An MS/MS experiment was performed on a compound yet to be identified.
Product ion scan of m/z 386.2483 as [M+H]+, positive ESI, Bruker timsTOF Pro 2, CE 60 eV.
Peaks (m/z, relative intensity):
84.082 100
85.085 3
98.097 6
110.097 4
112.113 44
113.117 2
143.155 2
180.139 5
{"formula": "C19H35N3O3S", "smiles": "CN1CCC(CN(C)S(=O)(=O)C2CCCN(C(=O)C3CCCC3)C2)CC1"}
